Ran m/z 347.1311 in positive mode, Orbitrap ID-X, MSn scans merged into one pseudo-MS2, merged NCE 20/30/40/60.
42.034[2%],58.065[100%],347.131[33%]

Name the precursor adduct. [M+H]+. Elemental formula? C17H16F2N4O2. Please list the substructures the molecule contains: tertiary amine, urea, benzene ring, aryl fluoride. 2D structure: CN(C)Cc1noc2ccc(NC(=O)Nc3c(F)cccc3F)cc12.
